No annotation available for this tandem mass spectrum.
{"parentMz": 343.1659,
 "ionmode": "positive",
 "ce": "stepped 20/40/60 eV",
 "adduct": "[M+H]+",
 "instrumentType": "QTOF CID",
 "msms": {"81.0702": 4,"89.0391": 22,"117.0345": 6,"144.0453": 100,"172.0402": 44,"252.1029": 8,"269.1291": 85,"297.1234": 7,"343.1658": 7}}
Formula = C19H22N2O4
Smiles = CCOC(=O)C1(NC(=O)c2cc3ccccc3c(=O)[nH]2)CCCCC1
